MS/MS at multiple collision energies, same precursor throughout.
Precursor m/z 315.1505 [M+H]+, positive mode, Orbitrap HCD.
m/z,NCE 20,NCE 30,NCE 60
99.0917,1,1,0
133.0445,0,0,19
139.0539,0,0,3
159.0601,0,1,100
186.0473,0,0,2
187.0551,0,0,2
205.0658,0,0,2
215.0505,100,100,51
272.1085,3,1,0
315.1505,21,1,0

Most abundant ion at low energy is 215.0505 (C13H8FO2+); at high energy it is 159.0601 (C11H8F+).
Fragments	215.0505 C13H8FO2+; 159.0601 C11H8F+
Formula	C18H19FN2O2
Smiles	O=C(c1ccc(Oc2ccc(F)cc2)cc1)N1CCCNCC1
